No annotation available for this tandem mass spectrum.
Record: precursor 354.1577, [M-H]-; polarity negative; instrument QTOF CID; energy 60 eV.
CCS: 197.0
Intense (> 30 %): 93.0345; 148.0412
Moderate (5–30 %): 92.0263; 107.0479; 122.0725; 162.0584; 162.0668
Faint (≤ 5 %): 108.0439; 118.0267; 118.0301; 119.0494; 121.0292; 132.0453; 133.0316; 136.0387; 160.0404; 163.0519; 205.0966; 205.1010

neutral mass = 355.1644
fragments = 162.0668 C8H8N3O-; 148.0412 C8H6NO2-; 122.0725 C6H8N3-; 93.0345 C6H5O-; 92.0263 C4H2N3-
formula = C18H21N5O3
groups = amide, phenol, urea, benzene ring, piperazine, pyrimidine
smiles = CCc1ncc(NC(=O)N2CCN(C(=O)c3cccc(O)c3)CC2)cn1
